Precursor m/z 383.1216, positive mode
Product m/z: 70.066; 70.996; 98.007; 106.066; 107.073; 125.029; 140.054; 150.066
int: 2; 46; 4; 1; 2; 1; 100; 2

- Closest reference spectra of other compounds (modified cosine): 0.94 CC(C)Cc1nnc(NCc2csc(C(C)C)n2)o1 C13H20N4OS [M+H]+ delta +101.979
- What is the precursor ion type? [M+H]+
- Chemical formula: C16H22N4O3S2
- Which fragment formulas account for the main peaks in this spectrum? 140.054 C7H10NS+; 98.007 C4H4NS+
- Precursor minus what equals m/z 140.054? C9H13N3O3S
- Resolved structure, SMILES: n1cn(Cc2csc(C(C)C)n2)c(=O)c2c1CN(S(=O)(=O)CC)CC2
- Instrument: Bruker timsTOF Pro 2
- Energy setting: 60 eV
- CCS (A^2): 186.3
